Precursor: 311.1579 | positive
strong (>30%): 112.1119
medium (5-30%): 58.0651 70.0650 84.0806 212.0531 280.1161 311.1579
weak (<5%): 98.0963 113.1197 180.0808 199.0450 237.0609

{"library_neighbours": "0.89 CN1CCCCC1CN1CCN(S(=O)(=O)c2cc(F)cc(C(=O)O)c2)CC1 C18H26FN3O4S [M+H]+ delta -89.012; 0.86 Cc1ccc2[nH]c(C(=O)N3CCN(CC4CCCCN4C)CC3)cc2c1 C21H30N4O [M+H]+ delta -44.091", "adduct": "[M+H]+", "candidate_formulas": "C19H22N2S (+0.8 ppm), C14H25F2O3P (-1.0 ppm), C11H18N8O3 (+1.4 ppm), C16H23FN2OS (-2.9 ppm); 13 CHNOPSFCl formulas within 5 ppm", "formula": "C19H22N2S", "precursor_ion": "C19H23N2S+", "groups": "tertiary amine; aniline nitrogen; benzene ring; piperidine", "name": "Pecazine", "smiles": "CN1CCCC(CN2c3ccccc3Sc3ccccc32)C1", "instrument": "Orbitrap ID-X", "collision_energy": "NCE 30%"}
